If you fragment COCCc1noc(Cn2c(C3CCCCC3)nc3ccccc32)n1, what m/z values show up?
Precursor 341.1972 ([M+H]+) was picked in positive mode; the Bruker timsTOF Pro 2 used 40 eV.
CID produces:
131.0610 140
133.0760 22
145.0766 56
146.0823 86
147.0912 22
159.0921 113
171.0921 32
185.1081 233
199.1240 41
201.0777 26
201.1391 50
213.1395 999
240.1505 24
241.1340 79
283.1557 881
341.1986 184
Collision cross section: 183.5
